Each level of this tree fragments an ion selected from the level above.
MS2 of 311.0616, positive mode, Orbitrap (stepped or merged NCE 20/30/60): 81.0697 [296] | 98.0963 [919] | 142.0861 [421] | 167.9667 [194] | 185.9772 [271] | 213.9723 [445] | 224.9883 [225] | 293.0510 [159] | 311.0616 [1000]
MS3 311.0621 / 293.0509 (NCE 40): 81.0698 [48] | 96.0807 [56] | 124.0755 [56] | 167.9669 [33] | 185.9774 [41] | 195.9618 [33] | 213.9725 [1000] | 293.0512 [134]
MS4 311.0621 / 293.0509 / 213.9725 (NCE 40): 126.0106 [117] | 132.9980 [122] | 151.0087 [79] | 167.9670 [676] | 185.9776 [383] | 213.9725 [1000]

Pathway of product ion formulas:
C14H16ClN2O2S+, minus H2O gives C14H14ClN2OS+
{"adduct": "[M+H]+", "formula": "C14H15ClN2O2S", "smiles": "O=C(c1nc2cc(Cl)ccc2s1)N1CCC(CO)CC1"}
